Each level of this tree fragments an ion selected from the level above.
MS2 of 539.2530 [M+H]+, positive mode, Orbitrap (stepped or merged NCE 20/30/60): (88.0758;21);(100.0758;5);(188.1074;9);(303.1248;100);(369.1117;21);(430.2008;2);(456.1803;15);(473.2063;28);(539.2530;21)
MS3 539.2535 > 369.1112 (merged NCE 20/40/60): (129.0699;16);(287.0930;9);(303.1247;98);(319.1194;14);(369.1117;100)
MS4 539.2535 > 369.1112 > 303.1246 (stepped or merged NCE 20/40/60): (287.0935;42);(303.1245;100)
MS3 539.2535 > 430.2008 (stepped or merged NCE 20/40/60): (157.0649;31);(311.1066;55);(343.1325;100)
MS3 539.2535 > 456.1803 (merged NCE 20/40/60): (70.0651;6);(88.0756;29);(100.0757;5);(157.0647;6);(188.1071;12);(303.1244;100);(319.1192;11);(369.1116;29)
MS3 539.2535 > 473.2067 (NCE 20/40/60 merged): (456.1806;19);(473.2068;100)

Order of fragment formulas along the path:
C28H36ClN6O3+ -(C9H18N2O)-> C19H18ClN4O2+ -(CH3ClO)-> C18H15N4O+
C28H36ClN6O3+ -(C6H7NO)-> C22H29ClN5O2+
C28H36ClN6O3+ -(C5H9N)-> C23H27ClN5O3+
C28H36ClN6O3+ -(C5H6)-> C23H30ClN6O3+
Provide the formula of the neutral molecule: C28H35ClN6O3. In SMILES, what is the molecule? COc1c(Nc2ncc(Cl)c(NC3C4C=CC(C4)C3C(N)=O)n2)ccc2c1CCC(N1CCOCC1)CC2.
